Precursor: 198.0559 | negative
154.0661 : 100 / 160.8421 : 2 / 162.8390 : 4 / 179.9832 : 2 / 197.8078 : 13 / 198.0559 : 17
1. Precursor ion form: [M-H]-
2. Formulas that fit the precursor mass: C12H9NO2 (-0.8 ppm), C4H11ClFN5O (-2.2 ppm), C7H10ClN5 (+3.5 ppm), C5H9N7S (-4.2 ppm)
3. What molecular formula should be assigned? C12H9NO2
4. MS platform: Orbitrap ID-X
5. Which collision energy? NCE 15%
